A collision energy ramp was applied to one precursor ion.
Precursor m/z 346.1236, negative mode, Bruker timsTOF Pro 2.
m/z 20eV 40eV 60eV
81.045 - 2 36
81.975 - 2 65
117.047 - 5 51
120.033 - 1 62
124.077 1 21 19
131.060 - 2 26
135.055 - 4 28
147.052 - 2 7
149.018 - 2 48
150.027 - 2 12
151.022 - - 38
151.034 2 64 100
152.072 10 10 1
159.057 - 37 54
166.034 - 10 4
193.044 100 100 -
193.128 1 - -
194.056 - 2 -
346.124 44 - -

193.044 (C9H9N2OS-) rules the low-energy spectrum, and 151.034 (C7H7N2S-) rules the high-energy one.
adduct: [M-H]-
fragments: 193.044 C9H9N2OS-; 152.072 C8H10NO2-; 151.034 C7H7N2S-; 150.027 C7H6N2S-; 149.018 C7H5N2S-; 135.055 C7H7N2O-; 124.077 C7H10NO-; 120.033 C6H4N2O-
formula: C17H21N3O3S
smiles: Cc1cc(-c2csc(NC(=O)CCCNC(=O)C3CC3)n2)c(C)o1
